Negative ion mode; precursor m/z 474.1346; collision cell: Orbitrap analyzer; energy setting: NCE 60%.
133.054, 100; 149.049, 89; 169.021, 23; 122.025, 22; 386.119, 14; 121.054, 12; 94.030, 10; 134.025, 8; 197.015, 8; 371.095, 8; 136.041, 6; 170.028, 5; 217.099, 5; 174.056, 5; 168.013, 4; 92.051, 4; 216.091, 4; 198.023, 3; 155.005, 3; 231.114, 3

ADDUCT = [M+HCOO]-
NEUTRAL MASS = 429.1358
CANDIDATE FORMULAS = C27H21F2NS (+0.3 ppm), C21H23N3O5S (+1.3 ppm), C20H28ClNO5S (-3.0 ppm), C10H24Cl2F3N9O2 (-4.2 ppm); 98 CHNOPSFCl formulas within 5 ppm
FORMULA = C21H23N3O5S
FRAGMENTS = 386.119 C19H20N3O4S-; 197.015 C8H7NO3S-; 170.028 C7H8NO2S-; 169.021 C7H7NO2S-; 149.049 C8H7NO2-; 133.054 C8H7NO-; 121.054 C7H7NO-; 94.030 C5H4NO-
SMILES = COc1ccc2c(c1)C1(CCN(S(=O)(=O)c3ccc(NC(C)=O)cc3)C1)C(=O)N2C
NAME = N-[4-({5-METHOXY-1-METHYL-2-OXO-1,2-DIHYDROSPIRO[INDOLE-3,3'-PYRROLIDIN]-1'-YL}SULFONYL)PHENYL]ACETAMIDE
